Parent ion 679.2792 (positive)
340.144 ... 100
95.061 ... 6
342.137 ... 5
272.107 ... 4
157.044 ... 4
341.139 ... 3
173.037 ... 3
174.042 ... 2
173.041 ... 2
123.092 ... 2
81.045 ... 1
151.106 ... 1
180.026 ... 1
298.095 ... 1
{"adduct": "[2M+H]+", "formula": "C14H21N5O3S", "fragments": "340.144 C14H22N5O3S+; 157.044 C6H9N2OS+; 95.061 C5H7N2+", "smiles": "COC1CC(c2ncc[nH]2)N(S(=O)(=O)c2cnn(C(C)C)c2)C1", "name": "4-{[(4R)-2-(1H-imidazol-2-yl)-4-methoxypyrrolidin-1-yl]sulfonyl}-1-(propan-2-yl)-1H-pyrazole", "instrument": "Bruker timsTOF Pro 2", "collision_energy": "20/40/60 eV combined", "ccs": "237.3"}
